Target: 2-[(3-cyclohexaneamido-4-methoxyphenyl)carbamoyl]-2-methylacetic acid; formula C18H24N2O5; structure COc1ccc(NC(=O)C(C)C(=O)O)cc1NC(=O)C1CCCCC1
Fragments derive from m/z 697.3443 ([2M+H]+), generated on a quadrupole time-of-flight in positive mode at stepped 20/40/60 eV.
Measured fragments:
83.0860 166 C6H11+
165.0661 24 C8H9N2O2+
195.1132 87 C10H15N2O2+
221.0927 137 C11H13N2O3+
239.1037 226 C11H15N2O4+
249.1600 133 C14H21N2O2+
349.1757 999 C18H25N2O5+
